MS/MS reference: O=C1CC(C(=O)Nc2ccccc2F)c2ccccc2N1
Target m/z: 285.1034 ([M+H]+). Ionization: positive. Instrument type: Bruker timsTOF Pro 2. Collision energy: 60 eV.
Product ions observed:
77.0385 | 97 / 91.0545 | 150 / 101.0390 | 183 / 102.0347 | 23 / 117.0575 | 43 / 118.0656 | 67 / 128.0500 | 1000 / 146.0608 | 80
